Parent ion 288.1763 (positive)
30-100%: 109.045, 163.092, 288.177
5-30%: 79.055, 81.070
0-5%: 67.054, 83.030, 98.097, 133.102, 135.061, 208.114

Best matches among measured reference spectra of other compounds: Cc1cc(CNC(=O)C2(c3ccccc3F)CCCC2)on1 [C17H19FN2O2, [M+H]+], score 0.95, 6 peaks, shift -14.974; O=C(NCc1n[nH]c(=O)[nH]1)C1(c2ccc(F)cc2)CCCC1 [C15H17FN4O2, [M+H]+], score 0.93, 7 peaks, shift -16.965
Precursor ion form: [M+H-H2O]+
Formula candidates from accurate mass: C18H24FNO2 (+1.6 ppm), C8H22F3N7O2 (+2.9 ppm), C13H25ClFN5 (+4.4 ppm), C13H24F5NO (+5.8 ppm), C15H28FNO2S (-9.5 ppm); 13 CHNOPSFCl formulas within 10 ppm
Deduce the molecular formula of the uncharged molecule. C18H24FNO2
Structure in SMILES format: O=C(NCC1CCCC1O)C1(c2cccc(F)c2)CCCC1
MS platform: Bruker timsTOF Pro 2
CE: stepped 20/40/60 eV
Collision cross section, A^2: 167.6
